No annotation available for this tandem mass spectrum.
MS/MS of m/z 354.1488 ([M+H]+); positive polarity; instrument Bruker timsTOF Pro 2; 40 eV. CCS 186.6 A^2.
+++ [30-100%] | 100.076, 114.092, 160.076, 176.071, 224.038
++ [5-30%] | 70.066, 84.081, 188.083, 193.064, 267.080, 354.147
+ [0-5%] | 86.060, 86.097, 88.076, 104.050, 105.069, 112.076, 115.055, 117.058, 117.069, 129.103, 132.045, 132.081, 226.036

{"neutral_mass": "353.1409", "precursor_ion": "C16H24N3O4S+", "fragments": "267.080 C12H15N2O3S+; 224.038 C10H10NO3S+; 193.064 C6H13N2O3S+; 160.076 C10H10NO+; 114.092 C6H12NO+; 100.076 C5H10NO+; 84.081 C5H10N+; 70.066 C4H8N+", "neutral_losses": "C4H9NO (morpholine) to 267.080", "diagnostic_ions": "100.076 = methylene-morpholinium; 70.066 = pyrrolinium (proline/pyrrolidine immonium)", "formula": "C16H23N3O4S", "rdbe": "7", "groups": "lactam; tertiary amine; sulfonamide; benzene ring; morpholine", "smiles": "O=C1CCCN1c1ccc(S(=O)(=O)NCCN2CCOCC2)cc1"}
